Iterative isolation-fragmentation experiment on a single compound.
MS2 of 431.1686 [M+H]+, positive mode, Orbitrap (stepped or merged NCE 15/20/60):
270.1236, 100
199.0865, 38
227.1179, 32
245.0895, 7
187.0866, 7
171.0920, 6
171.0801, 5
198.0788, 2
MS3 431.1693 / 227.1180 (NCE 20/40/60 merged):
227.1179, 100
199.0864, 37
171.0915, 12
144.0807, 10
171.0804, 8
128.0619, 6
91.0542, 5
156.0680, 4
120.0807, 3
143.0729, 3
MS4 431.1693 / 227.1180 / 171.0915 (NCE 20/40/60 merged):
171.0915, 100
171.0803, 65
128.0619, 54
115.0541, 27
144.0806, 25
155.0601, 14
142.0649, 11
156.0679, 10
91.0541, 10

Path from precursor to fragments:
C22H22F3N4O2+, minus C8H7F3N2O gives C14H15N2O+, minus C3H4O gives C11H11N2+
Formula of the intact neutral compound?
C22H21F3N4O2
Connectivity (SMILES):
c1ccc(C(F)(F)F)cc1NC(=O)NCCCn1nc(-c2ccc(C)cc2)ccc1=O
